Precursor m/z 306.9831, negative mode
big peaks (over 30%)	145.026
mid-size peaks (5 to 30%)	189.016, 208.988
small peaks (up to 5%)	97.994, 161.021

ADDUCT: [M-H]-
FORMULA: C10H7F3N2O2S2
PRECURSOR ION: C10H6F3N2O2S2-
SMILES: c1csc(NS(=O)(=O)c2cccc(C(F)(F)F)c2)n1
INSTRUMENT: Orbitrap ID-X
COLLISION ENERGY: NCE 60%
